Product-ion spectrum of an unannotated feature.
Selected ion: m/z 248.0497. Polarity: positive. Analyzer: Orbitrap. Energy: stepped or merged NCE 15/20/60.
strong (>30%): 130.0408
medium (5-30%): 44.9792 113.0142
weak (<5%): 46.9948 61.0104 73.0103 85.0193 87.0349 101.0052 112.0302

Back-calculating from [M+H]+, 248.0497 - 1.0073 yields a neutral mass of 247.0424 Da.
Candidates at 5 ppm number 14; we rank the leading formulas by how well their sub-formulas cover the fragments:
C8H10FN3O3S -1.1 ppm, 100%
C9H14NO3PS -3.1 ppm, 95%
C6H4F3N7O -2.1 ppm, 87%
C11H9N3O2S +3.5 ppm, 86%
Given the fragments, C8H10FN3O3S is the most plausible formula (-1.1 ppm; RDBE 5).
Peak-by-peak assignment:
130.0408 C4H5FN3O+, loss of C4H6O2S
113.0142 C4H2FN2O+, loss of C4H9NO2S
101.0052 C4H5OS+, loss of C4H6FN3O2
87.0349 C3H4FN2+, loss of C5H7NO3S
73.0103 C3H5S+, loss of C5H6FN3O3
44.9792 CHS+, loss of C7H10FN3O3
Substructures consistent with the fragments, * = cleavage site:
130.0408 *n1cc(F)c(N)nc1=O
113.0142 *c1nc(=O)n(*)cc1F
101.0052 *CC1OC(*)CS1
Top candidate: Emtricitabine, C8H10FN3O3S, SMILES Nc1nc(=O)n(C2CSC(CO)O2)cc1F
Chemical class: Nucleoside and nucleotide analogues / 3-thia pyrimidine nucleosides
